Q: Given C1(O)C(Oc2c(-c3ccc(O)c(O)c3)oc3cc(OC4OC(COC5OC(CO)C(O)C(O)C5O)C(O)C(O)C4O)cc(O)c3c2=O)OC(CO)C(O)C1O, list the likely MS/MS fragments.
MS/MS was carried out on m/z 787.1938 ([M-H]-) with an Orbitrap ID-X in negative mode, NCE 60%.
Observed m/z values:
strong (>30%): 301.034 300.027 299.019 271.024
medium (5-30%): 151.003
weak (<5%): 254.021 243.029 178.998
